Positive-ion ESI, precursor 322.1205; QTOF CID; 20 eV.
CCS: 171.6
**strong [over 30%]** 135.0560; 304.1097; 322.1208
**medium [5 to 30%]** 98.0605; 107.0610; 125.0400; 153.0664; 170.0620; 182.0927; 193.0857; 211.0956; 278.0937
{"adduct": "[M+H]+", "formula": "C15H16FN3O4", "smiles": "O=C(COc1ccccc1F)NC1COCC1Oc1cn[nH]c1"}
